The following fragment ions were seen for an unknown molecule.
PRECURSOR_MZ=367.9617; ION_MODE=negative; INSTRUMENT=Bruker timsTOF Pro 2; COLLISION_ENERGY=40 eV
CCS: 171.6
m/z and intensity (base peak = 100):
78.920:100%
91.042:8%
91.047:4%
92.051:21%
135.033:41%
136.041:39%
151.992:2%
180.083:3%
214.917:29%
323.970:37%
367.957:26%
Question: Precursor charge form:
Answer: [M-H]-
Question: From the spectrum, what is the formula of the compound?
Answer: C14H12BrNO4S
Question: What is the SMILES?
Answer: Cc1ccc(Br)cc1S(=O)(=O)Nc1ccc(C(=O)O)cc1
